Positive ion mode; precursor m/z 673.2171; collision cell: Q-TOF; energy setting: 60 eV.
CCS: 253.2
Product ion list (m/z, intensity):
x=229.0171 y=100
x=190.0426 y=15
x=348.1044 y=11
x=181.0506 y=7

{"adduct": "[2M+Na]+", "formula": "C19H19NO2S", "precursor_ion": "C38H38N2NaO4S2+", "name": "4-{[(3,5-dimethylphenyl)methanesulfinyl]methyl}-2-phenyl-1,3-oxazole", "smiles": "Cc1cc(C)cc(CS(=O)Cc2coc(-c3ccccc3)n2)c1"}
